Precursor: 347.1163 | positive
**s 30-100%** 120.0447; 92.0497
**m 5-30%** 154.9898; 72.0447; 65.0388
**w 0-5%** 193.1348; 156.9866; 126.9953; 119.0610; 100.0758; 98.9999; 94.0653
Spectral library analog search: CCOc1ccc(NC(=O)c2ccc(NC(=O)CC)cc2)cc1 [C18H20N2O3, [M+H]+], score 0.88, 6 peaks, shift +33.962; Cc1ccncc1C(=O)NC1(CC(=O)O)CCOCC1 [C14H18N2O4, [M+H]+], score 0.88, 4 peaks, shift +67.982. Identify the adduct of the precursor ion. [M+H]+. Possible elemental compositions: C14H20FN2O5P (-1.0 ppm), C18H19ClN2O3 (+1.7 ppm), C13H25ClFO5P (-6.3 ppm); 91 CHNOPSFCl formulas within 10 ppm. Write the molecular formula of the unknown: C18H19ClN2O3. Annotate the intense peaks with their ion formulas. 154.9898 C7H4ClO2+, 120.0447 C7H6NO+, 92.0497 C6H6N+, 72.0447 C3H6NO+, 65.0388 C5H5+. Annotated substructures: amide, phenol, benzene ring, aryl chloride. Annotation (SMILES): CCN(CC)C(=O)c1cccc(NC(=O)c2cc(Cl)ccc2O)c1. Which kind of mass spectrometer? Bruker timsTOF Pro 2. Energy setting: 60 eV. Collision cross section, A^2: 187.6.
